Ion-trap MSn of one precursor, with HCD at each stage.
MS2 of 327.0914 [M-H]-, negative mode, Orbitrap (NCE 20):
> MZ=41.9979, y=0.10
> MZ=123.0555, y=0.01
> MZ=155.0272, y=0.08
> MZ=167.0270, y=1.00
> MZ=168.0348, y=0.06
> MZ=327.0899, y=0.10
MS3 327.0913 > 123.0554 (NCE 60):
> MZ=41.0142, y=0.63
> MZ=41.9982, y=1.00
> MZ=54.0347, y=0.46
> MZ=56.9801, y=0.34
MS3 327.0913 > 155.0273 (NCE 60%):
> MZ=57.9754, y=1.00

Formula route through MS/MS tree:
C16H15N4O2S- -(C10H8N2OS)-> C6H7N2O-
C16H15N4O2S- -(C10H8N2O)-> C6H7N2OS-
formula: C16H16N4O2S
smiles: C(Sc1nc(=O)c(C)c(C)[nH]1)c1nc(-c2ccc(C)cc2)no1
